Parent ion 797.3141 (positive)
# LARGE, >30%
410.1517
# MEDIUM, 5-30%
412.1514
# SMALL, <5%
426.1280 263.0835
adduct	[2M+Na]+
formula	C20H25N3O3S
smiles	CC(NC(=O)N1CCCN(S(=O)(=O)c2ccccc2)CC1)c1ccccc1
instrument	Bruker timsTOF Pro 2
collision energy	20/40/60 eV combined
ccs	265.4
